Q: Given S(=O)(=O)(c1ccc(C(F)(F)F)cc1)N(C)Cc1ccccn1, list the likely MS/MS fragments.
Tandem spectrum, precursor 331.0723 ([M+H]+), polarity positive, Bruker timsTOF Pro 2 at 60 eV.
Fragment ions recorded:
pk 65.039 16
pk 66.046 2
pk 78.034 5
pk 80.050 4
pk 92.050 64
pk 93.058 100
pk 121.077 4
pk 145.026 5
CCS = 170.6
